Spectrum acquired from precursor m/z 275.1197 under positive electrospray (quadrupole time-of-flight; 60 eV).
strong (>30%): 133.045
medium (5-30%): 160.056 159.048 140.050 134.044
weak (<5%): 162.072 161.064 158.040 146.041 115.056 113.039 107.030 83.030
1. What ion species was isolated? [M+H]+
2. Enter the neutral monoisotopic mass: 274.1118
3. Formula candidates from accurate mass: C9H21Cl2FN4 (-1.1 ppm), C15H15FN2O2 (+2.4 ppm), C13H20FO3P (-3.6 ppm); 25 CHNOPSFCl formulas within 10 ppm
4. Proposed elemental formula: C15H15FN2O2
5. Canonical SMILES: Fc1ccc2cc(C(=O)N3CCC(O)C3)c(C)nc2c1
